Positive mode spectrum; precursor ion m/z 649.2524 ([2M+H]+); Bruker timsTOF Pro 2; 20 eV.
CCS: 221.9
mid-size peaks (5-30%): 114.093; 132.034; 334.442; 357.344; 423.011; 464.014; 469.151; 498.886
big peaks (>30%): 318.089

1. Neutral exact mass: 324.1222
2. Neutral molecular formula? C17H16N4O3
3. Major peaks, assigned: 132.034 C7H4N2O+
4. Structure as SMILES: c1cc(C(N)=O)ccc1CNC(=O)c1cn(C)nc1-c1ccoc1
